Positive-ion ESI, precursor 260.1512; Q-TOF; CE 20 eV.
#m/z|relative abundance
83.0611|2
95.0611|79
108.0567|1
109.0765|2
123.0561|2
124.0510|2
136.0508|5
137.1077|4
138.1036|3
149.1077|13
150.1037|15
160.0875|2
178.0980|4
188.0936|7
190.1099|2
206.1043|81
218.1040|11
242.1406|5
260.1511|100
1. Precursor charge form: [M+H]+
2. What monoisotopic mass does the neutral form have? 259.1433
3. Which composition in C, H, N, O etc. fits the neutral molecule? C13H17N5O
4. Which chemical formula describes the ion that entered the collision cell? C13H18N5O+
5. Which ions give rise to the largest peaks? 206.1043 C9H12N5O+, 150.1037 C8H12N3+, 95.0611 C5H7N2+
6. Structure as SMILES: Cc1cnn(CC(=O)Nc2cnn(CC3CC3)c2)c1
